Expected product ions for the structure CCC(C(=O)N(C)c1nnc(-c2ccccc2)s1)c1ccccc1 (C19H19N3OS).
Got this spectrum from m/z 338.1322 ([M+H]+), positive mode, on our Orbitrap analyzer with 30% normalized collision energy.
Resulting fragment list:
91.0538	6
119.0851	10
192.0588	100
265.1340	4
338.1325	13
